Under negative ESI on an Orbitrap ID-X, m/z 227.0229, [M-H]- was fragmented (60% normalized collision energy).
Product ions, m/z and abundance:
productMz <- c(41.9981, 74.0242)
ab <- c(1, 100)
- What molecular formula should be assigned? C9H9ClN2O3
- Structure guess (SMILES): O=C(O)CNC(=O)Nc1cccc(Cl)c1
